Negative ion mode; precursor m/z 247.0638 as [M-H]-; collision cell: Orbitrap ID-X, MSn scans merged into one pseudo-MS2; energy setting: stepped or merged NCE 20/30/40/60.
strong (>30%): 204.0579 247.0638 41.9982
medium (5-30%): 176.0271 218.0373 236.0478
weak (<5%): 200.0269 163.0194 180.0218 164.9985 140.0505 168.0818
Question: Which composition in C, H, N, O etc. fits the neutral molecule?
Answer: C13H13ClN2O
Question: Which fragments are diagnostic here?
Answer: 41.9982 = cyanate
Question: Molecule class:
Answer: Carbazoles
Question: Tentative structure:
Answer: NC(=O)C1CCCc2c1[nH]c1ccc(Cl)cc21
